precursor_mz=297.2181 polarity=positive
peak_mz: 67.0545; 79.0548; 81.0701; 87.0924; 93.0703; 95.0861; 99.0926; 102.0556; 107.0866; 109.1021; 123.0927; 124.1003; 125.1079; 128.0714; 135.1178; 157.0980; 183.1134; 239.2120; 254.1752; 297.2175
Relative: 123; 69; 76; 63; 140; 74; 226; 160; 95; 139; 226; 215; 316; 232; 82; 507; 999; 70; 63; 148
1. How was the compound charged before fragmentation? [M+H]+
2. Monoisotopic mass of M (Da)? 296.2100
3. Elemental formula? C16H28N2O3
4. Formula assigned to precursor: C16H29N2O3+
5. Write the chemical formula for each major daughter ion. 183.1134 C9H15N2O2+, 157.0980 C7H13N2O2+, 128.0714 C6H10NO2+, 125.1079 C7H13N2+, 99.0926 C5H11N2+
6. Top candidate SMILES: O=C(CO)N1CCN(CC2CCC3(CCCCC3)O2)CC1
7. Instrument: Bruker timsTOF Pro 2
8. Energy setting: 40 eV
9. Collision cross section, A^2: 174.6
